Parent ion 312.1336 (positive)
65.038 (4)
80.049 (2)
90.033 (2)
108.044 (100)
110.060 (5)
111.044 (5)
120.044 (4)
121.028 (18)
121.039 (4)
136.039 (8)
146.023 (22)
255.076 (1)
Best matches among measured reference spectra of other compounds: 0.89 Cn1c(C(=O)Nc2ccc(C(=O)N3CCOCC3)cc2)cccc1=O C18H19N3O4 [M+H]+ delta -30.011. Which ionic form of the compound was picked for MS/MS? [M+H]+. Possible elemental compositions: C17H17N3O3 (-2.1 ppm), C10H17N9OS (-4.4 ppm), C11H22ClN3O5 (+4.9 ppm); 19 CHNOPSFCl formulas within 5 ppm. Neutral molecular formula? C17H17N3O3. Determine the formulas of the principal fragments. 146.023 C8H4NO2+, 121.028 C7H5O2+, 108.044 C6H6NO+. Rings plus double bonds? 11. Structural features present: amide; benzene ring; pyridine. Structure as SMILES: Cn1c(C(=O)Nc2ccc(C(=O)NC3CC3)cc2)cccc1=O. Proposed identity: N-[4-(cyclopropylcarbamoyl)phenyl]-1-methyl-6-oxo-1,6-dihydropyridine-2-carboxamide. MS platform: Orbitrap ID-X. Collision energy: NCE 60%.
